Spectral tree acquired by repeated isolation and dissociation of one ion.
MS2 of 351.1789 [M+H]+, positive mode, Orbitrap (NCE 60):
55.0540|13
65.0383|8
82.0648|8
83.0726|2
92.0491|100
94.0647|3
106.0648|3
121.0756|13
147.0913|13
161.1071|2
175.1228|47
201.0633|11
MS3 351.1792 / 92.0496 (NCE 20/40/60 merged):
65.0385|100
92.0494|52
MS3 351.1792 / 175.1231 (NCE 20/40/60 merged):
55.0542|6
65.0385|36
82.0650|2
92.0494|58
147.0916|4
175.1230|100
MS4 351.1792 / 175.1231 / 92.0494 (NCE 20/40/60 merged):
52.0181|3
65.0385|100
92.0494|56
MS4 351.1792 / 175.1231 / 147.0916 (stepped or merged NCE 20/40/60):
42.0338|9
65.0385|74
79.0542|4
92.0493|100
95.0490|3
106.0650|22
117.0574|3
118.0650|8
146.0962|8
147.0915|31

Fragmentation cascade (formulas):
C18H22F3N4+, minus C12H16F3N3 gives C6H6N+
C18H22F3N4+, minus C7H7F3N2 gives C11H15N2+, minus C5H9N gives C6H6N+
C18H22F3N4+, minus C7H7F3N2 gives C11H15N2+, minus C2H4 gives C9H11N2+
1. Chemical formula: C18H21F3N4
2. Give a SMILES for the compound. CN(c1ncccc1C(F)(F)F)C1CCCN(Cc2ccncc2)C1
